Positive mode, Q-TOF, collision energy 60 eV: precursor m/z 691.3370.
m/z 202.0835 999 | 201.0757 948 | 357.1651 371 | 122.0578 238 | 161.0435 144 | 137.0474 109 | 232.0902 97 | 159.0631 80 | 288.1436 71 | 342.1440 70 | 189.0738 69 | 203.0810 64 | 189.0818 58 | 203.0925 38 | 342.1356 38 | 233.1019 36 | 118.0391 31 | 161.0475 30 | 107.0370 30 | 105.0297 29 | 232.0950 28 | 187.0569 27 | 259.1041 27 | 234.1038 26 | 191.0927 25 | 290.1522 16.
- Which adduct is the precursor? [2M+Na]+
- So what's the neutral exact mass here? 334.1753
- MolecularFormula: C15H22N6O3
- Any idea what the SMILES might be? c1(C)nn(C)c(C)c1OCC(=O)N1CC(OC)CC1c1ncn[nH]1
